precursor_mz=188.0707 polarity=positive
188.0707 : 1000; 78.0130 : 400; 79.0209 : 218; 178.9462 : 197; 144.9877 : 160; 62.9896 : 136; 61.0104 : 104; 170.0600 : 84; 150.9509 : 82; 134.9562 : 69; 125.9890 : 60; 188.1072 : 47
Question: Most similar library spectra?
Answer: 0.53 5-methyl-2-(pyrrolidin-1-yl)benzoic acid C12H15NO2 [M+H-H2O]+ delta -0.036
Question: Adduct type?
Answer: [M+H-H2O]+
Question: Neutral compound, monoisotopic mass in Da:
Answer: 205.0739
Question: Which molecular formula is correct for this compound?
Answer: C11H11NO3
Question: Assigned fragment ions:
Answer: 170.0600 C11H8NO+
Question: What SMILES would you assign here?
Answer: O=C(O)C1(C(=O)Nc2ccccc2)CC1
Question: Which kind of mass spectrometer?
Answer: Orbitrap ID-X
Question: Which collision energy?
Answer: 20% (normalized)
